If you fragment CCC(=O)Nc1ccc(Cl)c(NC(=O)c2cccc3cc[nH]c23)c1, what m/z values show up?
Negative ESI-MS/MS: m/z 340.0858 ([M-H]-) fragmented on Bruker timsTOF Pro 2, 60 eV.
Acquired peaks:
large, above 30% of base peak: 116.0502 141.0227 141.0458
medium, 5-30%: 104.0377 105.0462 115.0294 131.0250 160.0659 161.0717 167.0027 197.0493 220.0644 247.0756 248.0862
small, below 5%: 114.0346 132.0334 146.0487 219.0558 246.0668
CCS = 181.8
